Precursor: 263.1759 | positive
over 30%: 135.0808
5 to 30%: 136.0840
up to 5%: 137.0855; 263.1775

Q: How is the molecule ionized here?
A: [M+H]+
Q: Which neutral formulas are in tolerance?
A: C8H22N8S (-0.7 ppm), C15H22N2O2 (+1.9 ppm), C12H23FN2O3 (-2.5 ppm), C14H27ClO2 (-5.1 ppm); 7 CHNOPSFCl formulas within 10 ppm
Q: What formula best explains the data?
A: C15H22N2O2
Q: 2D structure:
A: COc1ccc(CN(C)C(=O)C2CCCN2)cc1C
Q: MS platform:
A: Bruker timsTOF Pro 2
Q: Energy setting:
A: 20 eV
Q: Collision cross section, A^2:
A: 168.0
